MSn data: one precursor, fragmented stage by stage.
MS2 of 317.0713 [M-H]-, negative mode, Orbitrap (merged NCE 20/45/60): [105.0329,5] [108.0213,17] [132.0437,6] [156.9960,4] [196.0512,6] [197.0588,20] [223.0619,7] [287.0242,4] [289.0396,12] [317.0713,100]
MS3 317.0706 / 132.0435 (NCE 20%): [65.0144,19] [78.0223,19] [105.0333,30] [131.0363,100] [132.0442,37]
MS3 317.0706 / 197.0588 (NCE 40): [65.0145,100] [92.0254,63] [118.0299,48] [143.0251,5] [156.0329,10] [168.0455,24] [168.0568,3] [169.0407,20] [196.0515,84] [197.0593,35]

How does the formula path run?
C14H13N4O3S-, minus C8H9O3S gives C6H4N4-
- Formula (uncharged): C14H14N4O3S
- Tentative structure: c12ccnn1cc(NS(=O)(=O)c1ccccc1OCC)cn2
